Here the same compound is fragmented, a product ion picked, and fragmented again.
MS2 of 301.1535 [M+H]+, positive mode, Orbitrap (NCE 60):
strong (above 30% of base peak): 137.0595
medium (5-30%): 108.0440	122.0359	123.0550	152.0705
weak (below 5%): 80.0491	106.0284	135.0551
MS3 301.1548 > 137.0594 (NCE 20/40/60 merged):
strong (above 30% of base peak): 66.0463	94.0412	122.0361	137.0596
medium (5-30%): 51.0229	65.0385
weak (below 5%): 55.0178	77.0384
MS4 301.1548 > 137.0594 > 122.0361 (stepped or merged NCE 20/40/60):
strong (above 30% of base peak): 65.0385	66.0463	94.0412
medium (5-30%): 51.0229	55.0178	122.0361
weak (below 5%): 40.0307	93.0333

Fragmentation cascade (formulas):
C17H21N2O3+ -(C9H12N2O)-> C8H9O2+ -(CH3)-> C7H6O2+
{"formula": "C17H20N2O3", "smiles": "CCCOc1ccc(CNC(=O)c2cccnc2)cc1OC"}
